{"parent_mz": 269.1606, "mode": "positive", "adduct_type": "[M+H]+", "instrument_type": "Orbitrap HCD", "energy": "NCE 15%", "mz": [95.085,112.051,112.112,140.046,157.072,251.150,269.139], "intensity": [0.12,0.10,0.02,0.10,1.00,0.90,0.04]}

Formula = C12H20N4O3
Precursor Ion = C12H21N4O3+
Fragments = 251.150 C12H19N4O2+, 157.072 C5H9N4O2+, 95.085 C7H11+
Smiles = C1CCC(O)(CNC(=O)Cn2ncn(C)c2=O)CC1
